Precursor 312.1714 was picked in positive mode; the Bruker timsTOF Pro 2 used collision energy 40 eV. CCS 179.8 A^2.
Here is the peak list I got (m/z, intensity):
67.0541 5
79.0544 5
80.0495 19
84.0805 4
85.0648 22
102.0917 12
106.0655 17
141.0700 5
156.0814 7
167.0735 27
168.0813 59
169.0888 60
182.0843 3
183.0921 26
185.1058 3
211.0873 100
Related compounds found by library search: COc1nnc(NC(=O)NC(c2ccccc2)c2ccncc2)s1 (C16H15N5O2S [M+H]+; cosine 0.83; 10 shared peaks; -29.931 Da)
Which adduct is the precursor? [M+H]+
Which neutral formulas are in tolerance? C11H21N9S (+0.2 ppm), C18H21N3O2 (+2.4 ppm), C11H18FN9O (+7.4 ppm); 24 CHNOPSFCl formulas within 10 ppm
Best-fit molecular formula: C18H21N3O2
Assign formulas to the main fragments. 211.0873 C13H11N2O+; 169.0888 C12H11N+; 168.0813 C12H10N+
Seeing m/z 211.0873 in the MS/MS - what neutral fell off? C5H11NO
Predicted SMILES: O=C(NCC1CCCO1)NC(c1ccccc1)c1ccncc1
